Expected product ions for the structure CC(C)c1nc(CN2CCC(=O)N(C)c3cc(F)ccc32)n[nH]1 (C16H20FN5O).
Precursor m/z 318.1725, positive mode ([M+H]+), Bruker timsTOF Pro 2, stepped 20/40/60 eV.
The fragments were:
110.040 ... 9 = C6H5FN+
124.056 ... 11 = C7H7FN+
124.087 ... 8 = C6H10N3+
126.103 ... 5 = C6H12N3+
137.051 ... 6 = C7H6FN2+
149.052 ... 6 = C8H6FN2+
150.059 ... 16 = C8H7FN2+
151.067 ... 100 = C8H8FN2+
153.082 ... 12 = C8H10FN2+
165.083 ... 98 = C9H10FN2+
177.083 ... 14 = C10H10FN2+
195.093 ... 14 = C10H12FN2O+
207.093 ... 19 = C11H12FN2O+
276.162 ... 20 = C14H19FN5+
300.162 ... 57 = C16H19FN5+
318.173 ... 66 = C16H21FN5O+
Ion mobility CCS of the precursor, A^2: 170.2
